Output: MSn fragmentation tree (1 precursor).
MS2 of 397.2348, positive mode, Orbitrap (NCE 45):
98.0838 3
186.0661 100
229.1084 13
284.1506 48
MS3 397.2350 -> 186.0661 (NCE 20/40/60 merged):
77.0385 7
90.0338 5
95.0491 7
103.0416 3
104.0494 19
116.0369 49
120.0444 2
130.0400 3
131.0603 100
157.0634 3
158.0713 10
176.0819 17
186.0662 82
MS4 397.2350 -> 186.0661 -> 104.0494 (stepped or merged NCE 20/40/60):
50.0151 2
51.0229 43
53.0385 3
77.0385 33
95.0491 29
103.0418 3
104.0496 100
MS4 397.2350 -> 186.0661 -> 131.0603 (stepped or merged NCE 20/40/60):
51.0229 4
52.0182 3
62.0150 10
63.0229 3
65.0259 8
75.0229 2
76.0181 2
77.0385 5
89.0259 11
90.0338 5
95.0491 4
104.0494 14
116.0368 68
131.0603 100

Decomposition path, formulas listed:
C21H29N6O2+ -(C11H21N3O)-> C10H8N3O+ -(C2HNO)-> C8H7N2+
Precursor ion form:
[M+H]+
Deduce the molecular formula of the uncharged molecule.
C21H28N6O2
Putative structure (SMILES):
CNc1ncnc2cc(C(=O)N3CCN(CC(=O)N4CCCCC4)CC3)ccc12
